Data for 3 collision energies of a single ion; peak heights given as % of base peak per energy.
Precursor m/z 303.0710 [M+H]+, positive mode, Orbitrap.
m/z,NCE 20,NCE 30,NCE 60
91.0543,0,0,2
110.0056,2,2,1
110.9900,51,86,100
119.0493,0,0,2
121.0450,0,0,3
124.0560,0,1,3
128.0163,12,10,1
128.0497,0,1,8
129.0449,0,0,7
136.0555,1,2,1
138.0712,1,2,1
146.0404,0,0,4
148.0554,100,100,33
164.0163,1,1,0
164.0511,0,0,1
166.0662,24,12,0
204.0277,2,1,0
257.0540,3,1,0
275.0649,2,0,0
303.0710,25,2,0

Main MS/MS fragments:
128.0163 C5H6NOS+, 110.9900 C5H3OS+
Which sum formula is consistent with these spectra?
C14H11FN4OS
Assigned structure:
O=C(NCc1cn(-c2ccc(F)cc2)nn1)c1cccs1
